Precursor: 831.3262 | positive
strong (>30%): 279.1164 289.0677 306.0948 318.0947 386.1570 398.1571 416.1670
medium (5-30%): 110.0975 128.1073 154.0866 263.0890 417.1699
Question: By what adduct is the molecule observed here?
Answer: [2M+H]+
Question: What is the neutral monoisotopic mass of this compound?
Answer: 415.1599
Question: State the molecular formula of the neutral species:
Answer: C18H29N3O4S2
Question: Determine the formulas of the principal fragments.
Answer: 416.1670 C18H30N3O4S2+; 289.0677 C11H17N2O3S2+; 279.1164 C14H19N2O2S+; 154.0866 C8H12NO2+; 128.1073 C7H14NO+; 110.0975 C7H12N+
Question: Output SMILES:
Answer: CCN(CC)S(=O)(=O)c1ccc(CCNC(=O)N2CCC3(CCO3)CC2)s1
Question: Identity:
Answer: N-{2-[5-(diethylsulfamoyl)thiophen-2-yl]ethyl}-1-oxa-7-azaspiro[3.5]nonane-7-carboxamide
Question: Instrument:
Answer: Bruker timsTOF Pro 2
Question: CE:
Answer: 40 eV
Question: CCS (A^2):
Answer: 282.6
